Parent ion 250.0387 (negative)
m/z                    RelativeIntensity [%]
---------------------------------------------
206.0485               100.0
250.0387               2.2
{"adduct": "[M-H]-", "formula": "C11H10ClN3O2", "fragments": "206.0485 C10H9ClN3-", "smiles": "Cc1cc(C)n(-c2ccc(Cl)c(C(=O)O)n2)n1", "instrument": "Orbitrap ID-X", "collision_energy": "NCE 20%"}
